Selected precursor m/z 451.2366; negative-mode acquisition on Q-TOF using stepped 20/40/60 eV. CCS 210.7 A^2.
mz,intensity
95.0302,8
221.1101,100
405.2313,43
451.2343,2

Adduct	[M+HCOO]-
Neutral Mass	406.2380
Candidate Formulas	C13H33ClF2N8O2 (+0.2 ppm), C22H35N2O3P (-0.3 ppm), C21H31FN4O3 (+0.9 ppm), C24H30N4O2 (+3.7 ppm), C15H33F3N4O5 (-4.7 ppm); 55 CHNOPSFCl formulas within 10 ppm
Formula	C21H31FN4O3
Smiles	CC(C)(CNC(=O)N1CCC(NC(=O)c2ccc(F)cc2)CC1)N1CCOCC1
